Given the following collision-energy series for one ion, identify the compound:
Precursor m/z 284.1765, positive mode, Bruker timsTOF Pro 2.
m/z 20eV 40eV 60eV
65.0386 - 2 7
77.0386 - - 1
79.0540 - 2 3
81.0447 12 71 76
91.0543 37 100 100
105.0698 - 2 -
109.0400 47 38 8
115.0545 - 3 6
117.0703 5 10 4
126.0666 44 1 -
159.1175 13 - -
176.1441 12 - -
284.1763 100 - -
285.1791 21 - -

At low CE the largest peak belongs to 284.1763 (C17H22N3O+); by high CE, 91.0543 (C7H7+) is largest.
{"adduct": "[M+H]+", "formula": "C17H21N3O", "smiles": "O=C(Cc1ccn[nH]1)NCC1(Cc2ccccc2)CCC1", "name": "N-[(1-benzylcyclobutyl)methyl]-2-(1H-pyrazol-5-yl)acetamide"}
